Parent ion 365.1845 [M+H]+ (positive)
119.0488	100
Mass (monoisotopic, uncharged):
364.1787
Formula:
C22H24N2O3
Top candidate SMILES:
Cc1ccc(C(=O)N2CCC(NC(=O)C3Cc4ccccc4O3)CC2)cc1
Which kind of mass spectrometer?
Orbitrap ID-X
Energy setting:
NCE 30%
